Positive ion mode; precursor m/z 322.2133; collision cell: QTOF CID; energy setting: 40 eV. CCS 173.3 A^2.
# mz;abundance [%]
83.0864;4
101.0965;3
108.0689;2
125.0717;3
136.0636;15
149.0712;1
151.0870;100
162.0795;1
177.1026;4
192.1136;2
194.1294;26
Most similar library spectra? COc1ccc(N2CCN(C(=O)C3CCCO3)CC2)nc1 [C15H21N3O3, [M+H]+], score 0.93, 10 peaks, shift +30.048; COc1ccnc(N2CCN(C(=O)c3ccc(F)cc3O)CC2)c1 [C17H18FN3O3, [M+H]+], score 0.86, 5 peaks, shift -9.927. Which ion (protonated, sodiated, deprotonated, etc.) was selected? [M+H]+. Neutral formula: C17H27N3O3. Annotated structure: CCC(CC)(CO)C(=O)N1CCN(c2ccc(OC)cn2)CC1.
